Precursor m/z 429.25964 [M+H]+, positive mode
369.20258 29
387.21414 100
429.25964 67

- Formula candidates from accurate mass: C22H40N2O2S2 (-1.8 ppm), C22H32N6O3 (-2.9 ppm), C20H39F2O5P (+4.8 ppm); 44 CHNOPSFCl formulas within 5 ppm
- Elemental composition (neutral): C22H32N6O3
- Fragment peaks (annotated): 387.21414 C19H27N6O3+; 369.20258 C19H25N6O2+
- Annotated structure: CCc1cc(CC)n(-c2nc3c(c(=O)n(CC(=O)C(C)(C)C)c(=O)n3C)n2C(C)C)n1
- Instrument: Orbitrap ID-X
- Energy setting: NCE 20
